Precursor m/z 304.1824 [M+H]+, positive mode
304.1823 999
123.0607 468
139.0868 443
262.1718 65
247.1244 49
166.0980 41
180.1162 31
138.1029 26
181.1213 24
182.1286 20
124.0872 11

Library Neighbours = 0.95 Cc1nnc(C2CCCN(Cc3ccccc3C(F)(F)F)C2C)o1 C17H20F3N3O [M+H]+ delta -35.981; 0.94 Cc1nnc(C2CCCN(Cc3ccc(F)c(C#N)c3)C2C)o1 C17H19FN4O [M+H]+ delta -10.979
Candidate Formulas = C9H24ClF2N7 (+0.5 ppm), C19H26ClN (-0.8 ppm), C17H22FN3O (+1.4 ppm), C7H20F3N9O (+2.7 ppm), C12H25N5O2S (+7.3 ppm); 16 CHNOPSFCl formulas within 10 ppm
Formula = C17H22FN3O
Precursor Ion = C17H23FN3O+
Fragments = 262.1718 C15H21FN3+, 247.1244 C14H16FN2O+, 166.0980 C8H12N3O+, 139.0868 C7H11N2O+, 123.0607 C8H8F+
Groups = tertiary amine, benzene ring, piperidine, aryl fluoride
Smiles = Cc1nnc(C2CCCN(Cc3cc(F)ccc3C)C2C)o1
Instrument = Bruker timsTOF Pro 2
Collision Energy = 20 eV
Ccs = 173.4
